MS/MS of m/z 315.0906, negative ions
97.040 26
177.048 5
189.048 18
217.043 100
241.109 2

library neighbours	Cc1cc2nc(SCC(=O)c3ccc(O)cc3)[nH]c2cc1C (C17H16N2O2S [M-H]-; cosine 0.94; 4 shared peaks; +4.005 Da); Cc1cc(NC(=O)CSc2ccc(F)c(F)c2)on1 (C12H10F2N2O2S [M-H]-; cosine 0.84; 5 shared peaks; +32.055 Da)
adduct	[M-H]-
candidate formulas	C12H22F2O3S2 (+0.1 ppm), C16H17N2O3P (+0.6 ppm), C10H17ClN8S (-2.1 ppm), C13H15F3N4S (+2.9 ppm), C15H16N4O2S (-4.8 ppm); 28 CHNOPSFCl formulas within 5 ppm
formula	C15H16N4O2S
rdbe	10
groups	amide; thioether; benzene ring; imidazole
name	2-[(5,6-dimethyl-1H-benzimidazol-2-yl)sulfanyl]-N-(5-methyl-1,2-oxazol-3-yl)acetamide
smiles	Cc1cc(NC(=O)CSc2nc3cc(C)c(C)cc3[nH]2)no1
instrument	Orbitrap ID-X
collision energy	30% (normalized)
